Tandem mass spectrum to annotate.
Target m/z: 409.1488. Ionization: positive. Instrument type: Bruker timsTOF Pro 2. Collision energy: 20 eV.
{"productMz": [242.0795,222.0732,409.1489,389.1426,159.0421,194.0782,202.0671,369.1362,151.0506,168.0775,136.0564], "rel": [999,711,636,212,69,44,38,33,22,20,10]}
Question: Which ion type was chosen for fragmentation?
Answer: [M+H]+
Question: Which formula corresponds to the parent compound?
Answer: C19H19F3N4O3
Question: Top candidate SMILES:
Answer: CCn1nc(C(=O)NC2CC(=O)N(Cc3ccccc3C(F)(F)F)C2)ccc1=O
